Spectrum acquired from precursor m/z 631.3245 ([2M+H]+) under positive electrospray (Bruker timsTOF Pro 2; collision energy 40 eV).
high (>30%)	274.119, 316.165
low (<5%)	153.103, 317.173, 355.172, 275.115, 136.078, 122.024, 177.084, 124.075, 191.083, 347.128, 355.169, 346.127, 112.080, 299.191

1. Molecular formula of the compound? C17H21N3O3
2. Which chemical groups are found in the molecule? amide; pyridine; pyrrolidine
3. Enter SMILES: Cc1cc(C2CCCN2C(=O)c2ccc(OC(C)C)nc2)on1
